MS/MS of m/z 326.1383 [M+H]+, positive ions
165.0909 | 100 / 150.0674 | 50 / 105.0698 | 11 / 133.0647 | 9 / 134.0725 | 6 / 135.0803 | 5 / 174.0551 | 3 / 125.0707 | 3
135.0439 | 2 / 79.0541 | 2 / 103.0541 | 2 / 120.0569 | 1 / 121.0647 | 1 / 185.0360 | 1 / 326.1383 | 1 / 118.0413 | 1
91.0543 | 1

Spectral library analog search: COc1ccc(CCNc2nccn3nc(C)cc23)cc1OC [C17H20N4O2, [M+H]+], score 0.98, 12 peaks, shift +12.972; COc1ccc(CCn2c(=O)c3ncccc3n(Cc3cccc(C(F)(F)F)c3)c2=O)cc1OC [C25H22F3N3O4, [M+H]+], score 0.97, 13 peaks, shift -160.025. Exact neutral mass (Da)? 325.1314. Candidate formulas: C9H17F2N7O4 (0.0 ppm), C19H19NO4 (-1.2 ppm), C9H21Cl2N9 (+4.1 ppm), C10H18F3N7S (+4.2 ppm); 24 CHNOPSFCl formulas within 5 ppm. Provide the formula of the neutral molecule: C19H19NO4. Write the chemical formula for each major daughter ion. 165.0909 C10H13O2+; 150.0674 C9H10O2+; 105.0698 C8H9+. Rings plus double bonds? 11. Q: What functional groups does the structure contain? methoxy; benzene ring. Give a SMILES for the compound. c1cc(CCNc2cc(=O)oc3ccccc23)cc(OC)c1OC. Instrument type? Orbitrap ID-X. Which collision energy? NCE 45%.
